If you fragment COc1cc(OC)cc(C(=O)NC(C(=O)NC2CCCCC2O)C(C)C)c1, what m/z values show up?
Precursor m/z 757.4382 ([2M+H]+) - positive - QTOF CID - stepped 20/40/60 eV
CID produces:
116.1075, int 100
379.2235, int 93
236.1279, int 42
264.1228, int 41
165.0550, int 34
98.0965, int 15
81.0702, int 2
